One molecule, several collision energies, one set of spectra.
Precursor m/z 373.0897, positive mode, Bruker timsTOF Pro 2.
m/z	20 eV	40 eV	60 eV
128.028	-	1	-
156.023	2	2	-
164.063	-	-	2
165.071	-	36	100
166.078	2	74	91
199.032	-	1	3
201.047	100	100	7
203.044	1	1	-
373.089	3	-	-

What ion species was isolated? [M+H]+
Molecular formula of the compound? C18H17ClN4OS
Structure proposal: Cn1cnnc1SCC(=O)NC(c1ccccc1)c1ccc(Cl)cc1
